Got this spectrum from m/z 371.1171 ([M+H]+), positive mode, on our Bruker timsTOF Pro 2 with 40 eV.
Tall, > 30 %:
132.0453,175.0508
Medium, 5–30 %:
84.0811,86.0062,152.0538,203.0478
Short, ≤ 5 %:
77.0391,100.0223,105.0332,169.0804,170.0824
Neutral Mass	370.1100
Precursor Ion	C18H19N4O3S+
Fragments	175.0508 C9H7N2O2+; 86.0062 C3H4NS+; 84.0811 C5H10N+
Diagnostic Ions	84.0811 = tetrahydropyridinium (piperidine type)
Formula	C18H18N4O3S
Rdbe	12
Groups	amide; benzene ring; piperidine; thiazole; pyrimidine
Smiles	O=C(Cn1c(=O)[nH]c(=O)c2ccccc21)N1CCCCC1c1nccs1
